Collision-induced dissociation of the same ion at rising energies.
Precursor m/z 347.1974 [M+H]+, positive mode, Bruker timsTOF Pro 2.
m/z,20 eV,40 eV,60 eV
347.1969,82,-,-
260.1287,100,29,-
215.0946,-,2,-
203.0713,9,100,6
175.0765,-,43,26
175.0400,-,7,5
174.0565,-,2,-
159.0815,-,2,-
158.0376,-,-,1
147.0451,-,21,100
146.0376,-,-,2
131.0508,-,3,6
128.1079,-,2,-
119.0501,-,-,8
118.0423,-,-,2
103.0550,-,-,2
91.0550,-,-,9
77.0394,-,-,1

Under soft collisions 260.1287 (C15H18NO3+) leads; under hard collisions 147.0451 (C9H7O2+) leads.
Give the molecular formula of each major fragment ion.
260.1287 C15H18NO3+, 203.0713 C12H11O3+, 175.0765 C11H11O2+, 147.0451 C9H7O2+
What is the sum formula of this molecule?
C19H26N2O4
Translate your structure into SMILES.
CCOc1ccc2c(c1)C=C(C(=O)NCC(C)N1CCOCC1)CO2
